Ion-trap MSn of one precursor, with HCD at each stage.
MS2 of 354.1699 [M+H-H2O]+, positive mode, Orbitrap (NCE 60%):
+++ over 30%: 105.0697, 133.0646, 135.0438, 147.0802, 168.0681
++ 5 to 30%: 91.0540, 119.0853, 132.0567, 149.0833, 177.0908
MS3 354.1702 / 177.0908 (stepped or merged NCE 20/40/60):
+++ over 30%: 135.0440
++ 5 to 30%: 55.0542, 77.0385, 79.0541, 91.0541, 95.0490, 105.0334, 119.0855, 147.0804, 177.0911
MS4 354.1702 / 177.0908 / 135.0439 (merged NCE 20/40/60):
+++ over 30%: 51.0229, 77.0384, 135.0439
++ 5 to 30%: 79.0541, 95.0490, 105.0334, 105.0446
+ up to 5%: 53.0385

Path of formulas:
C21H24NO4+, minus C10H11NO2 gives C11H13O2+, minus C3H6 gives C8H7O2+
formula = C21H25NO5
smiles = C(NC(=O)COc1cccc2c1OC(C)(C)C2)C1(O)CCCc2occc21
